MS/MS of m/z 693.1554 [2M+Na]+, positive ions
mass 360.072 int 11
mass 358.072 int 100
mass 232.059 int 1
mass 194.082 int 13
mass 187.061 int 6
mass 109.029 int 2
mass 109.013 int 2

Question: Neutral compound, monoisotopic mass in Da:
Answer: 335.0827
Question: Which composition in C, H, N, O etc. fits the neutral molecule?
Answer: C16H17NO5S
Question: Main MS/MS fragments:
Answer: 358.072 C16H17NNaO5S+, 194.082 C10H12NO3+
Question: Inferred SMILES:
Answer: O=C(c1occc1CS(=O)(=O)c1ccccc1)N1CCOCC1
Question: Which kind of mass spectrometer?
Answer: Bruker timsTOF Pro 2
Question: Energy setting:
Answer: 60 eV
Question: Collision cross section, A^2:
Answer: 254.1
